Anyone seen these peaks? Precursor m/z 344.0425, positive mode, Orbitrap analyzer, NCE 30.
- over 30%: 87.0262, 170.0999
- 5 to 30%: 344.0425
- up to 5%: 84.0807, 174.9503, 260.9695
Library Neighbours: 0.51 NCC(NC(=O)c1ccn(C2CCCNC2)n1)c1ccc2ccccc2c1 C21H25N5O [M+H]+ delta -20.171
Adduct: [M+H]+
Neutral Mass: 343.0354
Formula: C13H18BrN3OS
Fragments: 170.0999 C9H16NS+, 87.0262 C4H7S+
Name: 5-bromo-2-{[1-(thiolan-3-yl)piperidin-4-yl]oxy}pyrimidine
Smiles: Brc1cnc(OC2CCN(C3CCSC3)CC2)nc1
